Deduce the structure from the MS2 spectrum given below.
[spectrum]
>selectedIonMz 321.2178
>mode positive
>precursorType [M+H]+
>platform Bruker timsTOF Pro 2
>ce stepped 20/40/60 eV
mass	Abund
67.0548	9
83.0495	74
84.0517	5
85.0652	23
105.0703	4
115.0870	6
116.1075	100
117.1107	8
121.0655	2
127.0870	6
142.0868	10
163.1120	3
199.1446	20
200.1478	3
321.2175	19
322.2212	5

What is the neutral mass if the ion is [M+H]+? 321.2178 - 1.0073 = 320.2105 Da.
Searched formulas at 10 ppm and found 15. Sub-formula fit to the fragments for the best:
C11H28N8OS -0.5 ppm, 90%
C18H28N2O3 +1.7 ppm, 92%
C15H29FN2O4 -1.9 ppm, 89%
C15H32N2O3S -8.9 ppm, 90%
Of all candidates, C18H28N2O3 explains the product ions best (+1.7 ppm, RDBE 6).
Given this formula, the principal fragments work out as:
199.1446 C10H19N2O2+, loss of C8H10O
142.0868 C7H12NO2+, loss of C11H17NO
116.1075 C6H14NO+, loss of C12H15NO2
85.0652 C5H9O+, loss of C13H20N2O2
83.0495 C5H7O+, loss of C13H22N2O2
Here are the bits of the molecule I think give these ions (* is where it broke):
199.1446 *CC(C)NC(=O)N(C)C1CCOCC1
142.0868 *C(=O)N(C)C1CCOCC1
116.1075 *N(C)C1CCOCC1
85.0652 *C1CCOCC1
What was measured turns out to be Cc1cccc(C)c1OCC(C)NC(=O)N(C)C1CCOCC1, i.e. C18H28N2O3.
